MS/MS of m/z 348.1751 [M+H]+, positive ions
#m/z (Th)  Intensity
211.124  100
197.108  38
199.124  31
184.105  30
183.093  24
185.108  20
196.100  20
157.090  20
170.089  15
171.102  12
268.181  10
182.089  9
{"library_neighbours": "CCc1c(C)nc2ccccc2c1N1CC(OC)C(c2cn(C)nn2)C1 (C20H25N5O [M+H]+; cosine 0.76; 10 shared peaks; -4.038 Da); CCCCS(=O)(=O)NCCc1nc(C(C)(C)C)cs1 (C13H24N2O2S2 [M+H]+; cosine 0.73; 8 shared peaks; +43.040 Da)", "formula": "C18H25N3O2S", "smiles": "Cc1cnc2c(C)cccc2c1N1CCC(N(C)S(C)(=O)=O)CC1", "instrument": "Bruker timsTOF Pro 2", "collision_energy": "60 eV", "ccs": "184.4"}
